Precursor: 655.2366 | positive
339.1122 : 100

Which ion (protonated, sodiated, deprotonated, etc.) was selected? [2M+Na]+. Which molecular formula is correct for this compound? C17H17FN2O3. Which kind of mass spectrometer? Bruker timsTOF Pro 2. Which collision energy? stepped 20/40/60 eV. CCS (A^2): 249.8.
